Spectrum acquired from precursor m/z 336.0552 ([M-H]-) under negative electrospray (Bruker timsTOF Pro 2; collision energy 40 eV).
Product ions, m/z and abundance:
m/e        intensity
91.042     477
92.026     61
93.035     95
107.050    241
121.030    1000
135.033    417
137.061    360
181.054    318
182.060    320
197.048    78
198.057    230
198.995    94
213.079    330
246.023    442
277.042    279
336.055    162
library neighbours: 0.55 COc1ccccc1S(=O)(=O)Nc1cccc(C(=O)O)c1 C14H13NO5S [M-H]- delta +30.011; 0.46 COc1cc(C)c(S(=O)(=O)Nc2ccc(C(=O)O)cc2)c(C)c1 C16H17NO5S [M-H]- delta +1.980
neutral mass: 337.0620
formula: C15H15NO6S
fragments: 277.042 C13H11NO4S-; 246.023 C12H8NO3S-; 137.061 C8H9O2-; 135.033 C7H5NO2-; 121.030 C7H5O2-; 107.050 C7H7O-; 93.035 C6H5O-; 91.042 C6H5N-
smiles: COc1cccc(OC)c1S(=O)(=O)Nc1cccc(C(=O)O)c1
name: 3-(2,6-dimethoxybenzenesulfonamido)benzoic acid
